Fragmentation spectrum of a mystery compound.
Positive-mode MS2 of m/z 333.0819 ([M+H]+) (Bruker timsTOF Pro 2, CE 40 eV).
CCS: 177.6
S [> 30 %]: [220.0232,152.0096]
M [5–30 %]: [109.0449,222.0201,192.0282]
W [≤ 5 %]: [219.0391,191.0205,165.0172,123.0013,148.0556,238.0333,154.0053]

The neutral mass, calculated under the [M+H]+ assumption, is 333.0819 - 1.0073 = 332.0746 Da.
Accurate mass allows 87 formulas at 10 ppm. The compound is C15H13FN4O2S (+0.9 ppm, 11 rings plus double bonds).
Fragment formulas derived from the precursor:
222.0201 C8H6N4O2S+, loss of C7H8F
220.0232 C11H7FNOS+, loss of C4H7N3O
219.0391 C11H8FN2S+, loss of C4H6N2O2
192.0282 C10H7FNS+, loss of C5H7N3O2
109.0449 C7H6F+, loss of C8H8N4O2S; fluorobenzyl
Structural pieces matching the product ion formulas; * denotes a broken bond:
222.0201 *c1nc(C(=O)NC(C)c2ncon2)cs1
220.0232 *C(=O)c1csc(Cc2cccc(F)c2)n1
192.0282 *c1csc(Cc2cccc(F)c2)n1
109.0449 *Cc1cccc(F)c1
We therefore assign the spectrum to CC(NC(=O)c1csc(Cc2cccc(F)c2)n1)c1ncon1, a compound of formula C15H13FN4O2S.
